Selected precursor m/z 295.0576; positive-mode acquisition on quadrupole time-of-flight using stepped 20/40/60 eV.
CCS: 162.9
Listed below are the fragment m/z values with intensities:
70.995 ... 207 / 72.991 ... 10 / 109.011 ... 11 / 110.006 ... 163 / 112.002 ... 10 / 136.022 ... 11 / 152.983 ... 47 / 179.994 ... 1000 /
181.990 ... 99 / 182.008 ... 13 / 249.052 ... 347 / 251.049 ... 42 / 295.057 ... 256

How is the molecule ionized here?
[M+H]+
Neutral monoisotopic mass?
294.0497
Peak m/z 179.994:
C8H6NS2+
Which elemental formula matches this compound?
C13H14N2O2S2
Canonical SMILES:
O=C(O)C1CCCN1Cc1csc(-c2cccs2)n1
Identified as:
1-{[2-(thiophen-2-yl)-1,3-thiazol-4-yl]methyl}pyrrolidine-2-carboxylic acid
